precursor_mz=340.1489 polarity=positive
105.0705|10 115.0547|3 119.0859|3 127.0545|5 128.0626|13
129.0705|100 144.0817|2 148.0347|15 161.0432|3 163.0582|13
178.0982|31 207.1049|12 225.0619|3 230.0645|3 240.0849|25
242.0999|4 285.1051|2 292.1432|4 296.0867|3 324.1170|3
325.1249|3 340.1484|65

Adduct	[M+H]+
Formula	C19H21N3OS
Smiles	CCc1n[nH]c(=O)c(-c2nc(-c3cc(C)ccc3C)cs2)c1CC
Instrument	Bruker timsTOF Pro 2
Collision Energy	40 eV
Ccs	182.8
